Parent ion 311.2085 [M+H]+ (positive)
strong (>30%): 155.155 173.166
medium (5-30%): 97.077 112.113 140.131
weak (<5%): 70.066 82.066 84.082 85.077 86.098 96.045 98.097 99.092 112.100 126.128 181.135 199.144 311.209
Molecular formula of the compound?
C15H26N4O3
Compute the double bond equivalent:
5
Which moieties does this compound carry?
alcohol; tertiary amine; urea; piperazine
What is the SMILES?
Cc1cc(CNC(=O)N2CCN(CC(C)(C)O)CC2C)on1
MS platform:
Bruker timsTOF Pro 2
Energy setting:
20/40/60 eV combined
CCS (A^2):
168.8
